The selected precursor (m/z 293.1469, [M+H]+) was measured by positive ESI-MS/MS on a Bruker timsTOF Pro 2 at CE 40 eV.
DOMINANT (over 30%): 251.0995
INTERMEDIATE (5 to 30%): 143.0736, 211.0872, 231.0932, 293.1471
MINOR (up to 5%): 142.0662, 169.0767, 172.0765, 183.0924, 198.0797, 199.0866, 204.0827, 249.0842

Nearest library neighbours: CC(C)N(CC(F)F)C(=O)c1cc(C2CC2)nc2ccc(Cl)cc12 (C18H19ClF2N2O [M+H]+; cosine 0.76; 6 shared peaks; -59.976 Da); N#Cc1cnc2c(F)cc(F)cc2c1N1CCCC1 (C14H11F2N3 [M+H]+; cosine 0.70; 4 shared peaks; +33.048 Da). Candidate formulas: C11H16N8O2 (0.0 ppm), C8H20ClF3N6 (+2.1 ppm), C16H18F2N2O (+3.1 ppm), C11H18F6N2 (+7.5 ppm), C13H22F2N2OS (-8.4 ppm); 24 CHNOPSFCl formulas within 10 ppm. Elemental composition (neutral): C16H18F2N2O. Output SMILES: Cc1ccc2cc(C(=O)N(CC(F)F)C(C)C)ccc2n1. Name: N-(2,2-difluoroethyl)-2-methyl-N-(propan-2-yl)quinoline-6-carboxamide.
